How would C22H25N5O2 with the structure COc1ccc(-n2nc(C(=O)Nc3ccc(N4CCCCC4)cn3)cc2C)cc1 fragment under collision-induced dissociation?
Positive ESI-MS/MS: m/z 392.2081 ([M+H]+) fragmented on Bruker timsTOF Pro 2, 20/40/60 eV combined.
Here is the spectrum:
tall (above 30% of base peak): m/z 392.209
medium (5-30%): m/z 146.060,161.108,172.064,184.064,189.103,200.059,204.114,215.082,374.198
short (below 5%): m/z 119.050,119.062,133.077,134.097,146.084,162.107,176.119,359.173
CCS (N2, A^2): 202.8
